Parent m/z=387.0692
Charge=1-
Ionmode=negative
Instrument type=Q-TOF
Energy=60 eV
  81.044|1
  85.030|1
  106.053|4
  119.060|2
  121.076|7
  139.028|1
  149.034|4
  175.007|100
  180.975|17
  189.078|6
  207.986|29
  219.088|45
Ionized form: [M-H]-
What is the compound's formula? C18H17ClN4O2S
Top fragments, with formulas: 149.034 C7H5N2O2-, 121.076 C7H9N2-, 106.053 C6H6N2-
Putative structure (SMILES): Cn1nccc1C1OCCC1C(=O)Nc1ncc(-c2ccc(Cl)cc2)s1
